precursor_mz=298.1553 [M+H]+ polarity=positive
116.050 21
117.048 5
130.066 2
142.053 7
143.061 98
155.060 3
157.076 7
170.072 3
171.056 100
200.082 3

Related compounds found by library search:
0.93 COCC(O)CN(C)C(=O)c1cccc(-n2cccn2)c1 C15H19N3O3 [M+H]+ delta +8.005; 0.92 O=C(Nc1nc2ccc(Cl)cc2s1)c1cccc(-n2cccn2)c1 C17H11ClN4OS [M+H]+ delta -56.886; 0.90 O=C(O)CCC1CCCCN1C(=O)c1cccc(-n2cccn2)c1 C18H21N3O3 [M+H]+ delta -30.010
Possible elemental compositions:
C8H21FN7O2P (+0.6 ppm), C17H19N3O2 (+1.0 ppm), C14H20FN3O3 (-2.8 ppm), C11H21F2N3O4 (-6.7 ppm), C13H25ClFNO3 (-9.0 ppm); 22 CHNOPSFCl formulas within 10 ppm
From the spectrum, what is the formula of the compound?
C17H19N3O2
Can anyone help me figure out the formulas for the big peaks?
200.082 C11H10N3O+, 171.056 C10H7N2O+, 143.061 C9H7N2+, 142.053 C9H6N2+, 116.050 C8H6N+
What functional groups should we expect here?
amide; benzene ring; pyrazole
Proposed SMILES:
O=C(c1cccc(-n2cccn2)c1)N1CC(C2CCOC2)C1
Instrument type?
Bruker timsTOF Pro 2
Collision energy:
40 eV
Collision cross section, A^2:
168.3
